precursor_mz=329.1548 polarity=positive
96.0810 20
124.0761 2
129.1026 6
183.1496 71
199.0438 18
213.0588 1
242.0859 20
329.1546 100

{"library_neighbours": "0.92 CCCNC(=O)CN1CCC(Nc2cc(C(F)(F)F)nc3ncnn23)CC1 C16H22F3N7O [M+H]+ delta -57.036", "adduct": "[M+H]+", "neutral_mass": "328.1466", "formula": "C15H22ClFN4O", "fragments": "242.0859 C11H14ClFN3+; 183.1496 C10H19N2O+; 96.0810 C6H10N+", "rdbe": "6", "smiles": "CCCNC(=O)CN1CCC(Nc2ncc(Cl)cc2F)CC1", "instrument": "Bruker timsTOF Pro 2", "collision_energy": "20 eV"}
